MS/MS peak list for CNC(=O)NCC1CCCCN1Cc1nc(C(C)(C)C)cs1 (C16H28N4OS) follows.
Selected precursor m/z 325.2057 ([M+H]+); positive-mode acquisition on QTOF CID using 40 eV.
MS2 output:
79.055:2.9 <C6H7+>
81.071:3.8 <C6H9+>
84.081:23.7 <C5H10N+>
96.082:16.9 <C6H10N+>
98.097:7.8 <C6H12N+>
108.082:2.2 <C7H10N+>
110.097:21.8 <C7H12N+>
113.042:6.7
127.123:100.0 <C7H15N2+>
141.103:24.5 <C7H13N2O+>
142.069:9.3 <C7H12NS+>
153.103:29.8 <C8H13N2O+>
154.069:57.7 <C8H12NS+>
184.145:6.0 <C9H18N3O+>
251.158:3.9 <C14H23N2S+>
